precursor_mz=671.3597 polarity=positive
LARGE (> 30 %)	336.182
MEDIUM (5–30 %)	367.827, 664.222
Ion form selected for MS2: [2M+H]+
Calc. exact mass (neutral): 335.1746
From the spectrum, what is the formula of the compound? C19H21N5O
Major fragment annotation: 336.182 C19H22N5O+
Instrument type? Bruker timsTOF Pro 2
Collision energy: 20 eV
